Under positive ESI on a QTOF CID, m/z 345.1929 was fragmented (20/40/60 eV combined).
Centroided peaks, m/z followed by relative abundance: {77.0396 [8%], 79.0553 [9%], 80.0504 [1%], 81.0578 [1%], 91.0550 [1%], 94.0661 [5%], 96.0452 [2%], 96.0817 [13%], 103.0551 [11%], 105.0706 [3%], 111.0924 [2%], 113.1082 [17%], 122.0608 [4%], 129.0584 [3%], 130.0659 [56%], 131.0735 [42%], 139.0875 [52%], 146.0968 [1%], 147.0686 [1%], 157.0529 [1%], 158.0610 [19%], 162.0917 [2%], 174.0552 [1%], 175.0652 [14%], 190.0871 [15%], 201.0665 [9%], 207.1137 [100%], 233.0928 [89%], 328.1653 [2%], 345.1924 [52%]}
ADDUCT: [M+H]+
FRAGMENTS: 233.0928 C12H13N2O3+; 207.1137 C11H15N2O2+; 130.0659 C9H8N+
FORMULA: C18H24N4O3
GROUPS: ester; methoxy; secondary amine; urea; pyridine; pyrrolidine
SMILES: COC(=O)c1ccc(CNC(=O)NCC23CC(CN2)C3)nc1C1CC1
